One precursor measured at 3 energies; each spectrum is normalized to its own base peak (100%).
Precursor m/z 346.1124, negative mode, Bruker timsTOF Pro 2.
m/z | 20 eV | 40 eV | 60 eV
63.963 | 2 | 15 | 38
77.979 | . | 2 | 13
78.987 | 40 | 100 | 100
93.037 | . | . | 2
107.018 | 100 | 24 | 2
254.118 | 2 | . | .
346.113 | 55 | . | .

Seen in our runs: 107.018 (C3H7O2S-) tops the low-energy scan, 78.987 (CH3O2S-) tops the high-energy scan.
{"adduct": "[M-H]-", "fragments": "107.018 C3H7O2S-, 78.987 CH3O2S-, 77.979 CH2O2S-, 63.963 O2S-", "formula": "C18H21NO4S", "smiles": "CCS(=O)(=O)CC(=O)NC(C)c1ccc(Oc2ccccc2)cc1", "name": "2-(ethanesulfonyl)-N-[1-(4-phenoxyphenyl)ethyl]acetamide"}
